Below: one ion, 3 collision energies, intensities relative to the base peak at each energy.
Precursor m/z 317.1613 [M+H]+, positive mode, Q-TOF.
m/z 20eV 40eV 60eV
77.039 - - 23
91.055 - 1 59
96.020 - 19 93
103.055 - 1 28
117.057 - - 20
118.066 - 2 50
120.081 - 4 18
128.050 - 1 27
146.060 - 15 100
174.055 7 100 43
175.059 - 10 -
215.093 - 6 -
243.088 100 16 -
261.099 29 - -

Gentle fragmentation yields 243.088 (C12H11N4O2+) as the main ion, while stronger fragmentation makes 146.060 (C9H8NO+) the main ion.
1. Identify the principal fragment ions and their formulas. 261.099 C12H13N4O3+, 243.088 C12H11N4O2+, 174.055 C10H8NO2+, 146.060 C9H8NO+, 128.050 C9H6N+, 120.081 C8H10N+, 118.066 C8H8N+, 117.057 C8H7N+
2. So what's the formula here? C16H20N4O3
3. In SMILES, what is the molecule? Cc1cc(C)c(C(=O)O)cc1NC(=O)c1ncn(C(C)(C)C)n1
